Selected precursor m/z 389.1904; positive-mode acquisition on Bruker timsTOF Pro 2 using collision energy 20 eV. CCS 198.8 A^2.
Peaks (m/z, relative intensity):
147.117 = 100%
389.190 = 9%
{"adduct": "[M+H]+", "candidate_formulas": "C12H30FN6O3PS (+2.4 ppm), C21H28N2O3S (+2.7 ppm), C13H33ClN6OS2 (-3.8 ppm), C16H29ClN6OS (+4.9 ppm), C15H33ClN2O5S (+8.4 ppm); 92 CHNOPSFCl formulas within 10 ppm", "formula": "C21H28N2O3S", "fragments": "147.117 C11H15+", "smiles": "Cc1ccc(S(C)(=O)=O)cc1NC(=O)CNCc1ccc(C(C)(C)C)cc1", "name": "2-{[(4-tert-butylphenyl)methyl]amino}-N-(5-methanesulfonyl-2-methylphenyl)acetamide"}
